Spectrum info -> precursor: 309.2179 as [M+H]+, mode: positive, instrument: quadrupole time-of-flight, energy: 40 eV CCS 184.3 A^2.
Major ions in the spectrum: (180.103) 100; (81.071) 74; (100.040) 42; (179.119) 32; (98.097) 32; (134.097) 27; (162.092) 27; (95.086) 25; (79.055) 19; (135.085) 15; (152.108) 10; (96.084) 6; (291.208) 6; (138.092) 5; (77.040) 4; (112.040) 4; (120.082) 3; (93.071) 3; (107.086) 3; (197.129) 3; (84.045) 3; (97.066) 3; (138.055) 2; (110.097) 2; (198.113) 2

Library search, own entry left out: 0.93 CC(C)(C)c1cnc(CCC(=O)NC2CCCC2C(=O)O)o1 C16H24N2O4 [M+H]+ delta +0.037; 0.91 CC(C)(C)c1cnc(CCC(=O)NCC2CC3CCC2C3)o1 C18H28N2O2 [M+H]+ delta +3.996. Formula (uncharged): C17H28N2O3. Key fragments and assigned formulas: 180.103 C10H14NO2+, 179.119 C10H15N2O+, 162.092 C10H12NO+, 134.097 C9H12N+, 100.040 C4H6NO2+, 98.097 C6H12N+, 95.086 C7H11+, 81.071 C6H9+. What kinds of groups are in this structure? amide; alcohol. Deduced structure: CC(C)(C)c1cnc(CCC(=O)NCC2(CO)CCCC2)o1.
